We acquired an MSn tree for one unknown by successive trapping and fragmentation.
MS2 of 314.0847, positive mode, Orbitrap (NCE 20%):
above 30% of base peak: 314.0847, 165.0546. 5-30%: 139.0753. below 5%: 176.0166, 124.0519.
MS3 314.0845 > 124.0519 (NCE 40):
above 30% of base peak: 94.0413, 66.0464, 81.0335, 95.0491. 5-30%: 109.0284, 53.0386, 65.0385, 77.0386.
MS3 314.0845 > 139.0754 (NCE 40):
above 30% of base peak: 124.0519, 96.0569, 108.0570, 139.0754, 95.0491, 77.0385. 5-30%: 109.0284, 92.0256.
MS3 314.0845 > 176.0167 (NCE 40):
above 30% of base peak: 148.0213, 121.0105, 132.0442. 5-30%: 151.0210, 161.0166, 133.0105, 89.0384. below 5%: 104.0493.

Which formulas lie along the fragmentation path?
C17H16NO3S+ -(C10H8NOS)-> C7H8O2+
C17H16NO3S+ -(C9H5NOS)-> C8H11O2+
C17H16NO3S+ -(C8H10O2)-> C9H6NOS+
Selected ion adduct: [M+H]+. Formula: C17H15NO3S. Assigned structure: COc1cc(OC)cc(C(=O)Nc2ccc3sccc3c2)c1.
